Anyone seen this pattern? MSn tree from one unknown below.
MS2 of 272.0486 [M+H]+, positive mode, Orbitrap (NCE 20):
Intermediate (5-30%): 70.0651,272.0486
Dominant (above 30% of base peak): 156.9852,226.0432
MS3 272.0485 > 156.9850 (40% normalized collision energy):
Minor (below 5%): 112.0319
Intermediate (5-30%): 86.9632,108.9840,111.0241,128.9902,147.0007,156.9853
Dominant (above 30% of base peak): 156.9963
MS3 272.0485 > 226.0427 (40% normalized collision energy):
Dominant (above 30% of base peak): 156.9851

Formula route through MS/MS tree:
C12H12ClFNO3+ -(C5H9NO2)-> C7H3ClFO+
C12H12ClFNO3+ -(CH2O2)-> C11H10ClFNO+
Neutral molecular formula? C12H11ClFNO3
Give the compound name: (2R)-1-(2-chloro-3-fluorobenzoyl)pyrrolidine-2-carboxylic acid
Annotation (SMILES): O=C(O)C1CCCN1C(=O)c1cccc(F)c1Cl
